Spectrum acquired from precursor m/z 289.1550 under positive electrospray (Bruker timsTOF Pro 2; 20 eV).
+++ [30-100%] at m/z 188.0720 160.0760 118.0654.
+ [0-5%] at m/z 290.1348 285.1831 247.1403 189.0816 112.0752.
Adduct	[M+H]+
Formula	C16H20N2O3
Name	1-[(2S)-2-(2-methylmorpholine-4-carbonyl)-2,3-dihydro-1H-indol-1-yl]ethan-1-one
Smiles	CC(=O)N1c2ccccc2CC1C(=O)N1CCOC(C)C1
